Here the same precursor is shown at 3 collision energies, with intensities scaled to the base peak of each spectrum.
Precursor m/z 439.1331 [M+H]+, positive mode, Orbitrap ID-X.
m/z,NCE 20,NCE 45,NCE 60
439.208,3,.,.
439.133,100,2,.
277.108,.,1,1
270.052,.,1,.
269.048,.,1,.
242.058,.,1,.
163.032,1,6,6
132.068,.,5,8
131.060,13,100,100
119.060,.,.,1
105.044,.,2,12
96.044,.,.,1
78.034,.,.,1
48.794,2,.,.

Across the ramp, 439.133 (C24H19N6OS+) is the base peak at the low end and 131.060 (C8H7N2+) at the high end.
Main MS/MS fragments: 131.060 C8H7N2+. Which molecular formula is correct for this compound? C24H18N6OS. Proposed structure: COc1ccc(-c2nc3ccccc3c3nnc(SCc4cn5ccccc5n4)n23)cc1. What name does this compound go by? 3-[({IMIDAZO[1,2-A]PYRIDIN-2-YL}METHYL)SULFANYL]-5-(4-METHOXYPHENYL)-[1,2,4]TRIAZOLO[4,3-C]QUINAZOLINE.
